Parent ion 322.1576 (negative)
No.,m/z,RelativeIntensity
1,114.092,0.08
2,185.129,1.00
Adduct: [M-H]-
Neutral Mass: 323.1645
Candidate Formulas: C17H26NO3P (-0.5 ppm), C16H22FN3O3 (+1.1 ppm), C13H27Cl2N5 (+1.6 ppm); 14 CHNOPSFCl formulas within 5 ppm
Formula: C16H22FN3O3
Precursor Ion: C16H21FN3O3-
Fragments: 114.092 C6H12NO-
Rdbe: 7
Smiles: N(C(=O)NCC)C1CCCC(OC(=O)Nc2ccc(F)cc2)C1
Instrument: Orbitrap ID-X
Collision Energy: NCE 20%
